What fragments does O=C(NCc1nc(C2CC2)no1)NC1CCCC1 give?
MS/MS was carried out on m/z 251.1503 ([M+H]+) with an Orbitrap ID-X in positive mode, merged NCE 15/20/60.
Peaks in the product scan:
41.0385	71
56.0493	28
69.0696	75
83.0601	34
111.0550	126
140.0815	999
